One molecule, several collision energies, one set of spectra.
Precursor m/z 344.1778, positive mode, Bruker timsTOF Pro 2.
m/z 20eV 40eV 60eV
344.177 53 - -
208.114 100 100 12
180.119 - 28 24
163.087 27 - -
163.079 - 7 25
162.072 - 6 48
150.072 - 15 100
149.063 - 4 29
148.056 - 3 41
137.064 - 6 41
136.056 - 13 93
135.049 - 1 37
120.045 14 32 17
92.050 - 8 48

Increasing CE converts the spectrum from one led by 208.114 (C12H15FNO+) to one led by 150.072 (C9H9FN+).
Question: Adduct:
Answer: [M+H]+
Question: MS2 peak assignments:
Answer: 208.114 C12H15FNO+, 180.119 C11H15FN+, 163.079 C10H10FN+, 162.072 C10H9FN+, 150.072 C9H9FN+, 149.063 C9H8FN+, 148.056 C9H7FN+, 137.064 C8H8FN+
Question: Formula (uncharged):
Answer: C19H22FN3O2
Question: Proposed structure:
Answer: C1CN(c2ccc(F)cc2C(C)NC(=O)c2cncc(C)c2)CCO1
Question: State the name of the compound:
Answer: N-{1-[5-fluoro-2-(morpholin-4-yl)phenyl]ethyl}-5-methylpyridine-3-carboxamide
